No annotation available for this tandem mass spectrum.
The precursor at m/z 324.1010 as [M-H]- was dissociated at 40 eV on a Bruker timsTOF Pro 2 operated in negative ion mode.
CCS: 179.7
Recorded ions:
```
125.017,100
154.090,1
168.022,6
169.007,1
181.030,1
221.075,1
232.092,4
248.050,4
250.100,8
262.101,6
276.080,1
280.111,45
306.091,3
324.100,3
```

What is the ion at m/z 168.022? C8H7ClNO-. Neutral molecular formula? C16H20ClNO4. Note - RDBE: 7. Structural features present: carboxylic acid; amide; benzene ring; aryl chloride. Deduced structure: Cc1cc(C(=O)NCC2(CC(=O)O)CCOCC2)ccc1Cl.
